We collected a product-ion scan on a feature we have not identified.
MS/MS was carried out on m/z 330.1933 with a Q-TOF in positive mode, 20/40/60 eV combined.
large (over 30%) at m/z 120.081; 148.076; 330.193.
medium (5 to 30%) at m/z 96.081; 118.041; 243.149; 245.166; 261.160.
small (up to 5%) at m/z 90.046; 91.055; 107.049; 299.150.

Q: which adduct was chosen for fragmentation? [M+H]+
Anyone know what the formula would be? C17H23N5O2
Proposed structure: C1CCN(Cc2ccc(C(=O)NC)cc2)CC1(O)Cn1ccnn1
Name: 4-({3-hydroxy-3-[(1H-1,2,3-triazol-1-yl)methyl]piperidin-1-yl}methyl)-N-methylbenzamide
